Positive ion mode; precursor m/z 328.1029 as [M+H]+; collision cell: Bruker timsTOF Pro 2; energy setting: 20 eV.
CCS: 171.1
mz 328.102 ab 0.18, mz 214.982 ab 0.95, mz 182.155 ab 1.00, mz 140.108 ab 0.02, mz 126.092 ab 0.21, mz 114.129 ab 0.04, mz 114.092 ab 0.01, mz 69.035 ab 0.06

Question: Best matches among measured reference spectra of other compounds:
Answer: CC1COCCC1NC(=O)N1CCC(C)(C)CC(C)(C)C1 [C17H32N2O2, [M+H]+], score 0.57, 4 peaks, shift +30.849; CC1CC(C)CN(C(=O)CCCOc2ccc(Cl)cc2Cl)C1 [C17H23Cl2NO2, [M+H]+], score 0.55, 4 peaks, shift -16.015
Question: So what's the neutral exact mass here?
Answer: 327.0946
Question: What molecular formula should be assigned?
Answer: C14H22BrN3O
Question: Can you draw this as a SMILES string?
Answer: C1CC1CCN(CC)C(=O)CC(C)n1cc(Br)cn1
